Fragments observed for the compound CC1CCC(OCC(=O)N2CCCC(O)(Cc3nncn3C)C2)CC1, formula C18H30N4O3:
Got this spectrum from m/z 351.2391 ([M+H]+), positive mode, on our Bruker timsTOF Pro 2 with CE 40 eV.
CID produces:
84.056/7 = C3H6N3+
96.081/36 = C6H10N+
97.102/4 = C7H13+
98.072/11 = C4H8N3+
150.103/9 = C8H12N3+
154.087/11 = C8H12NO2+
158.082/5 = C7H12NO3+
162.103/6 = C9H12N3+
179.130/100 = C9H15N4+
197.141/55 = C9H17N4O+
219.125/2 = C11H15N4O+
237.136/30 = C11H17N4O2+
255.146/33 = C11H19N4O3+
CCS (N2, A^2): 186.6
